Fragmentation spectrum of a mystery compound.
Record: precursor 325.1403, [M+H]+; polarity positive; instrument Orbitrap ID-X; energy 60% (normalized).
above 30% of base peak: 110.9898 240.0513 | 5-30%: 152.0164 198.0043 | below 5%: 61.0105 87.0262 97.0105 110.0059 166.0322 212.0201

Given [M+H]+, one obtains M = 325.1403 - 1.0073 = 324.1330 Da.
Even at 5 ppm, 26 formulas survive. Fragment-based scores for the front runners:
C16H24N2OS2 +0.1 ppm, 100%
C13H20ClF3N4 +0.5 ppm, 49%
C11H17ClN10 +1.3 ppm, 49%
With C16H24N2OS2, the peak at m/z 110.9898 becomes C5H3OS+; with C11H17ClN10 it stays unassigned.
Record: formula C16H24N2OS2; mass accuracy +0.1 ppm; RDBE 6; chosen by fragment support.
Main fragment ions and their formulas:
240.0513 C11H14NOS2+, loss of piperidine (C5H11N)
198.0043 C8H8NOS2+, loss of C8H17N
166.0322 C8H8NOS+, loss of C8H17NS
152.0164 C7H6NOS+, loss of C9H19NS
110.9898 C5H3OS+, loss of C11H22N2S
With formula C16H24N2OS2, the structure that explains the spectrum is C1SCCCN(C(=O)c2cccs2)C1CN1CCCCC1.
